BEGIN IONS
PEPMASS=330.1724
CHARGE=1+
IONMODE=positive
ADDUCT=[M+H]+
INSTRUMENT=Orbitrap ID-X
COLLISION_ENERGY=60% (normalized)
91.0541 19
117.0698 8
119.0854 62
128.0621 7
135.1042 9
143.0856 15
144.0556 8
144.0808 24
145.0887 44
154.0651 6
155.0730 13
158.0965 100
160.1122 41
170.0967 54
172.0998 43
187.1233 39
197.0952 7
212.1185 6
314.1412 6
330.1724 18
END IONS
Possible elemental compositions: C17H28FNS2 (+1.2 ppm), C16H27NO4S (-2.9 ppm), C20H19N5 (+3.3 ppm), C12H29ClN3O3P (+4.9 ppm); 18 CHNOPSFCl formulas within 5 ppm
Elemental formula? C20H19N5
Formula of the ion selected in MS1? C20H20N5+
Give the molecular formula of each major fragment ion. 135.1042 C9H13N+, 119.0854 C9H11+, 117.0698 C9H9+
Assigned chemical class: Benzonitriles
Which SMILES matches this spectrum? Cc1cc(C)c(Nc2ccnc(Nc3ccc(C#N)cc3)n2)c(C)c1
Can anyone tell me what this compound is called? Dapivirine
